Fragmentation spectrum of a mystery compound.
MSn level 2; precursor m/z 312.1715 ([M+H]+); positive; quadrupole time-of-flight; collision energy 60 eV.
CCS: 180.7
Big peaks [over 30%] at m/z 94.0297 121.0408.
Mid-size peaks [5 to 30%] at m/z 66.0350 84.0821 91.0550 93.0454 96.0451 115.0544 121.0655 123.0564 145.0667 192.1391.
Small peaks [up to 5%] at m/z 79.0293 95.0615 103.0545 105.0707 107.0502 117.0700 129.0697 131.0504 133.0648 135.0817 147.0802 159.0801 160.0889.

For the [M+H]+ case the neutral comes to 312.1715 - 1.0073 = 311.1642 Da.
There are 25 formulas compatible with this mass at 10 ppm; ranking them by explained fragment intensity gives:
C15H22FN3O3 -1.0 ppm, 100%
C18H21N3O2 +2.7 ppm, 100%
C11H18FN9O +7.7 ppm, 100%
Result: C18H21N3O2 (+2.7 ppm, RDBE 10). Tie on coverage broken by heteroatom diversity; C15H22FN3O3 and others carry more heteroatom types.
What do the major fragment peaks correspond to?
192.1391 C12H18NO+, loss of C6H4N2O
145.0667 C10H9O+, loss of C8H13N3O
123.0564 C6H7N2O+, loss of C12H15NO
121.0655 C8H9O+, loss of C10H13N3O
121.0408 C6H5N2O+, loss of C12H17NO
96.0451 C5H6NO+, loss of C13H16N2O
93.0454 C5H5N2+, loss of C13H17NO2
91.0550 C7H7+, loss of C11H15N3O2; benzyl/tropylium
84.0821 C5H10N+, loss of C13H12N2O2; tetrahydropyridinium (piperidine type)
Bond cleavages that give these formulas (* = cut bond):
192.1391 *N1CCC(c2cccc(OC)c2)CC1
123.0564 *C(=O)c1cncnc1C
121.0655 *C(*)c1cccc(OC)c1
121.0408 *C(=O)c1cncnc1C
Everything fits COc1cccc(C2CCN(C(=O)c3cncnc3C)CC2)c1, a C18H21N3O2 molecule.
